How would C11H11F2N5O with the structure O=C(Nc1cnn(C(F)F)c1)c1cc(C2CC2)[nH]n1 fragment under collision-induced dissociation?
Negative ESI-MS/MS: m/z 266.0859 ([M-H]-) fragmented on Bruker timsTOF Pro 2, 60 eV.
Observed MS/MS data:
    64.007(4) (C3N2-)
    64.009(6)
    65.016(65)
    81.046(3) (C4H5N2-)
    85.020(15)
    92.026(100) (C4H2N3-)
    105.034(5)
    107.057(2)
    107.062(12) (C6H7N2-)
    107.066(3)
    112.031(13) (C4H3FN3-)
